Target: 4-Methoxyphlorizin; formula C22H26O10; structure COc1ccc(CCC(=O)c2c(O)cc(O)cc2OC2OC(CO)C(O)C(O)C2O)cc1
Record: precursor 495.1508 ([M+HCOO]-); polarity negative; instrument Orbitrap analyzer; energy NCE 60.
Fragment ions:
mass/charge;Relative intensity
83.014;7
93.035;11
152.012;5
165.020;3
166.027;21
178.027;2
181.051;100
193.050;15
287.092;2
